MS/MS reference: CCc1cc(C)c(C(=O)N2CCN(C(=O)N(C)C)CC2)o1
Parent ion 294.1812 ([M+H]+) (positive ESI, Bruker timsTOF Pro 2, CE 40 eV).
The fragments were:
DOMINANT (30-100%) at m/z 137.060 [C8H9O2+].
INTERMEDIATE (5-30%) at m/z 72.045 [C3H6NO+],134.097 [C9H12N+].
MINOR (0-5%) at m/z 79.054 [C6H7+],81.071 [C6H9+],94.041,121.052 [C7H7NO+],122.037.
CCS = 165.6
